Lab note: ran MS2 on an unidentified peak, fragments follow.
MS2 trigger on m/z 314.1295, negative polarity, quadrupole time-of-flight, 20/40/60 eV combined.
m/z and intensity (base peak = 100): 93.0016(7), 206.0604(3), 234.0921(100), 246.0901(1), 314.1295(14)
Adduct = [M-H]-
Formula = C12H21N5O3S
Name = N-(2-oxo-2-{4-[(1H-pyrazol-4-yl)methyl]piperazin-1-yl}ethyl)ethane-1-sulfonamide
Smiles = CCS(=O)(=O)NCC(=O)N1CCN(Cc2cn[nH]c2)CC1
